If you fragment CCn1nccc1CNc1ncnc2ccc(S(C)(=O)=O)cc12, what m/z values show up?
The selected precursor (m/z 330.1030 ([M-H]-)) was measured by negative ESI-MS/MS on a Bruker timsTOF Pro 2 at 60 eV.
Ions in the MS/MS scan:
114.0217 157
115.0296 295
141.0333 726
143.0488 999
168.0564 208
193.0077 396 C8H5N2O2S-
220.0188 348 C9H6N3O2S-
251.1184 153 C14H13N5-
CCS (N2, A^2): 177.1
